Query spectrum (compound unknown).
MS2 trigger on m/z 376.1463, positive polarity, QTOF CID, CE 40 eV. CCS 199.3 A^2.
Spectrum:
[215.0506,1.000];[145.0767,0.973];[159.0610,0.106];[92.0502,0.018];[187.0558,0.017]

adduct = [M+H]+
formula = C22H18FN3O2
smiles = O=C(NCCc1nc2ccccc2[nH]1)c1ccc(Oc2ccc(F)cc2)cc1
